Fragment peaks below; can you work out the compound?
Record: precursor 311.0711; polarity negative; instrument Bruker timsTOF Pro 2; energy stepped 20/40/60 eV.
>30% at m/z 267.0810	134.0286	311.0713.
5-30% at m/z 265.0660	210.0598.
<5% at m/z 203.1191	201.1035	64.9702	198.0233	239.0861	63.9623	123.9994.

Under [M-H]-, neutral M equals 311.0711 + 1.0073 = 312.0784 Da.
Of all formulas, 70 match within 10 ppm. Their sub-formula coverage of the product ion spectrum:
C12H14FN4O3P -1.2 ppm, 96%
C13H16N2O5S +1.2 ppm, 100%
C11H18F2N2O2S2 +1.9 ppm, 97%
C10H17FN2O6S -2.4 ppm, 96%
C8H17ClN6O3S +4.0 ppm, 97%
Parsimony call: C13H16N2O5S (+1.2 ppm, RDBE 7) beats C11H18F2N2O2S2, which covers the fragments equally but needs more heteroatom kinds.
Fragment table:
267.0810 C12H15N2O3S-, loss of carbon dioxide (CO2)
265.0660 C12H13N2O3S-, loss of formic acid (or H2O + CO) (CH2O2)
210.0598 C10H12NO2S-, loss of C3H3NO3
134.0286 C4H8NO2S-, loss of C9H7NO3
Give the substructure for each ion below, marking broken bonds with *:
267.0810 *CNC(=O)c1cccc(S(=O)(=O)NCC2CC2)c1
265.0660 *CNC(=O)c1cccc(S(=O)(=O)NCC2CC2)c1
210.0598 *c1cccc(S(=O)(=O)NCC2CC2)c1
134.0286 *S(=O)(=O)NCC1CC1
The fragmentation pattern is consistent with O=C(O)CNC(=O)c1cccc(S(=O)(=O)NCC2CC2)c1, formula C13H16N2O5S.
